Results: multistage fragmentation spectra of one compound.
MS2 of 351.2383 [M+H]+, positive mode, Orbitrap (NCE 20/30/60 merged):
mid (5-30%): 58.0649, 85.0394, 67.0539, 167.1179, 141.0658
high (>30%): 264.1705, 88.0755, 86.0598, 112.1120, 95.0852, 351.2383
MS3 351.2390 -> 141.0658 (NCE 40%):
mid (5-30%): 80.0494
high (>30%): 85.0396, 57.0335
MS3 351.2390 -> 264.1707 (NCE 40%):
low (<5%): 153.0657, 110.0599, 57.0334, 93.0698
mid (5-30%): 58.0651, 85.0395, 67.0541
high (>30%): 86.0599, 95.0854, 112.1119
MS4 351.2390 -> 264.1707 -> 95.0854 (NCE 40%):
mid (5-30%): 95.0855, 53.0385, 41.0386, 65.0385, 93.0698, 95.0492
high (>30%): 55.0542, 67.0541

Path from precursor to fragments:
C18H31N4O3+ -(C12H22N2O)-> C6H9N2O2+
C18H31N4O3+ -(C4H9NO)-> C14H22N3O2+ -(C7H11N3O2)-> C7H11+
Neutral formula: C18H30N4O3. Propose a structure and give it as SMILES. CCc1onc(C)c1NC(=O)NCC1(N2CCOCC2)CCCCC1.
